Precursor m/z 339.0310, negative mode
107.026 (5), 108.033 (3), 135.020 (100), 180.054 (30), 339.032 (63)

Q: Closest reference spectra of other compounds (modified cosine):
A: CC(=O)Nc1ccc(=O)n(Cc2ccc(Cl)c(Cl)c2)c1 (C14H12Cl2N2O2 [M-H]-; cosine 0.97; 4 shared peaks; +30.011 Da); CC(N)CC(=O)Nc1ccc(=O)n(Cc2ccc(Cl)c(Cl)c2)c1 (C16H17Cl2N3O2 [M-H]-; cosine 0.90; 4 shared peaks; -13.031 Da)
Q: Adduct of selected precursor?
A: [M-H]-
Q: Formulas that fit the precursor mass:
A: C14H5F5N4O (-0.2 ppm), C15H14Cl2N2O3 (+0.4 ppm), C12H10F2N6S2 (+1.9 ppm), C10H16N2O7S2 (-4.8 ppm), C16H6F2N4O3 (-7.4 ppm); 133 CHNOPSFCl formulas within 10 ppm
Q: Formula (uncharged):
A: C15H14Cl2N2O3
Q: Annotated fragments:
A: 180.054 C8H8N2O3-; 135.020 C6H3N2O2-; 107.026 C5H3N2O-
Q: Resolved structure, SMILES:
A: COCC(=O)Nc1ccc(=O)n(Cc2ccc(Cl)c(Cl)c2)c1
Q: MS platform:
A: Bruker timsTOF Pro 2
Q: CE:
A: 20/40/60 eV combined
Q: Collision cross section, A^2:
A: 181.5
